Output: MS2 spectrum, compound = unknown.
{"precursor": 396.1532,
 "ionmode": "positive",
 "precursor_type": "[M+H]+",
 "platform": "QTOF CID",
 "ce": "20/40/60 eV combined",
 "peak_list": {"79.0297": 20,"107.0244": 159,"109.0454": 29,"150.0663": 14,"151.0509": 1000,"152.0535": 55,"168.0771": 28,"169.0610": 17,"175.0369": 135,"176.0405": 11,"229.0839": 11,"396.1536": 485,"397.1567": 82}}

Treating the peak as [M+H]+ leaves a neutral of 396.1532 - 1.0073 = 395.1459 Da.
Mass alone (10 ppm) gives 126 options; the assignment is C19H20F3N3O3, error +0.6 ppm, RDBE 10.
Assigned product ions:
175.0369 C8H6F3O+, loss of C11H15N3O2
107.0244 C5H3N2O+, loss of C14H18F3NO2
The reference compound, O1CCn2cc(C(=O)NCC3(c4cccc(OC(F)(F)F)c4)CCC3)nc2C1, has the formula C19H20F3N3O3.
